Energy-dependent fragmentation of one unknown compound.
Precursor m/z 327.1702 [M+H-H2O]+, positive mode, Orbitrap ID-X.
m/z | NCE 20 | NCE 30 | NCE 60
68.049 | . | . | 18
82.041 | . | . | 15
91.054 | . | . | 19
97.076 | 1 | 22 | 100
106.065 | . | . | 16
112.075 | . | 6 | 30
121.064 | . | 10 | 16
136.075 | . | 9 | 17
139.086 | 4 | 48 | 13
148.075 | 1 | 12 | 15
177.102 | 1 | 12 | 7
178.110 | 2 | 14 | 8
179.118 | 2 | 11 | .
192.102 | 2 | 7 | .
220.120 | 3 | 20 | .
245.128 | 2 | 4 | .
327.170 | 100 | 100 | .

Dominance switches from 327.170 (C19H23N2O3+) to 97.076 (C5H9N2+) across the collision energy range.
1. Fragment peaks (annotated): 220.120 C12H16N2O2+; 179.118 C10H15N2O+; 178.110 C10H14N2O+; 177.102 C10H13N2O+; 148.075 C9H10NO+; 139.086 C7H11N2O+; 136.075 C8H10NO+; 121.064 C8H9O+
2. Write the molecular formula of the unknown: C19H24N2O4
3. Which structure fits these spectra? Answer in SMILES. Cc1ccccc1OCC(=O)N1CCN(CC(O)c2ccco2)CC1
